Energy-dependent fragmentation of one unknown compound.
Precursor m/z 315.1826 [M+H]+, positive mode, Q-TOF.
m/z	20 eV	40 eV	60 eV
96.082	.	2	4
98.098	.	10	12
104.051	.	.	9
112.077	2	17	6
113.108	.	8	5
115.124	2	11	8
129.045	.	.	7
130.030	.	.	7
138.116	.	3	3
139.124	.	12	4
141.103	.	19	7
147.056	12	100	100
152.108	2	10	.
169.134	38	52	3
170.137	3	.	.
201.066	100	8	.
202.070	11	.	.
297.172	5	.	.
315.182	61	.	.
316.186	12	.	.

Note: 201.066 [C11H9N2O2+] is the top peak at low CE, replaced by 147.056 [C8H7N2O+] once the energy is high.
Exercise: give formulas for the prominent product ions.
201.066 C11H9N2O2+, 169.134 C9H17N2O+, 147.056 C8H7N2O+, 141.103 C7H13N2O+, 139.124 C8H15N2+, 115.124 C6H15N2+, 112.077 C6H10NO+, 98.098 C6H12N+
Elemental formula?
C17H22N4O2
Structure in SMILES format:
CC1CN(C(=O)CCn2cnc3ccccc3c2=O)CC(C)N1
Identity:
3-[3-(3,5-dimethylpiperazin-1-yl)-3-oxopropyl]-3,4-dihydroquinazolin-4-one
